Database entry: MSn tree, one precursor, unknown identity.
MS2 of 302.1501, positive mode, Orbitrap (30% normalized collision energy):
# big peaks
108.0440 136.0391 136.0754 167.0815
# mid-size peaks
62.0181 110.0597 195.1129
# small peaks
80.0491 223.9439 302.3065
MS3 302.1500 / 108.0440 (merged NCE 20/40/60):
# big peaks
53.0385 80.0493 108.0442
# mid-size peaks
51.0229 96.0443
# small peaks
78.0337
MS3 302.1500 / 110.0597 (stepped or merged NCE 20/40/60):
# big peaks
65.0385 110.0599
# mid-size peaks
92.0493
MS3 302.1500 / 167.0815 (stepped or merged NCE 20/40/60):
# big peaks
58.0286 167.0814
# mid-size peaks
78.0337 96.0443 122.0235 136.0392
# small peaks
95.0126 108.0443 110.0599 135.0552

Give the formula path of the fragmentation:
C16H20N3O3+, minus C10H14N2O2 gives C6H6NO+
C16H20N3O3+, minus C10H12N2O2 gives C6H8NO+
C16H20N3O3+, minus C8H9NO gives C8H11N2O2+
{"adduct": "[M+H]+", "formula": "C16H19N3O3", "smiles": "n1cc(C(=O)N(C)Cc2cccnc2OCC)ccc1OC", "name": "N-[(2-ETHOXYPYRIDIN-3-YL)METHYL]-6-METHOXY-N-METHYLPYRIDINE-3-CARBOXAMIDE"}
